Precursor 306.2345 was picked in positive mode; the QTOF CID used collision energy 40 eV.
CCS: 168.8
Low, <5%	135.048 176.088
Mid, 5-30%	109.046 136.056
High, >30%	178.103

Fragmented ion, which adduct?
[M+H]+
Which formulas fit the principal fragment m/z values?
178.103 C11H13FN+, 136.056 C8H7FN+, 109.046 C7H6F+
m/z 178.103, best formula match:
C11H13FN+
So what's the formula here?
C18H28FN3
Putative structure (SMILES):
c1(CN2CCC(C(C)N)CC2)c(F)cccc1N1CCCC1
